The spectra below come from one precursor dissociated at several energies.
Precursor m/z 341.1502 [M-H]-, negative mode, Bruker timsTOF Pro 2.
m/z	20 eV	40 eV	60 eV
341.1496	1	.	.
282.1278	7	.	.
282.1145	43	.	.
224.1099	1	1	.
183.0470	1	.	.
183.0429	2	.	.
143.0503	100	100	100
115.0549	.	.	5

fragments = 282.1145 C17H16NO3-, 143.0503 C10H7O-
formula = C19H22N2O4
smiles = NC(=O)CC1(O)CCCN(C(=O)COc2ccc3ccccc3c2)C1
